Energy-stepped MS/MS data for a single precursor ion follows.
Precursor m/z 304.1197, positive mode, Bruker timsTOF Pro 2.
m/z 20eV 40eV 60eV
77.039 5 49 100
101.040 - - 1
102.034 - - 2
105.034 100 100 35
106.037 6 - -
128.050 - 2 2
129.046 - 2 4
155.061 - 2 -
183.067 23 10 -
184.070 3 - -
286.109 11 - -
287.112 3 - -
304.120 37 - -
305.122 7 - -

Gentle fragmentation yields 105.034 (C7H5O+) as the main ion, while stronger fragmentation makes 77.039 (C6H5+) the main ion.
Adduct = [M+H]+
Formula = C17H13N5O
Smiles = O=C(NCc1nc2c3ccccc3ncn2n1)c1ccccc1
